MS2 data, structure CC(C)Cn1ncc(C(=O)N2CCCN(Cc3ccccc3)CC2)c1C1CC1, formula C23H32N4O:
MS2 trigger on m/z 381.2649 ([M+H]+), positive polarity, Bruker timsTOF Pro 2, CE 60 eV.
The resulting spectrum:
# DOMINANT (30-100%)
80.050 107.061 135.056
# INTERMEDIATE (5-30%)
163.124
# MINOR (0-5%)
108.045 191.118
CCS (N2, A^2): 195.3
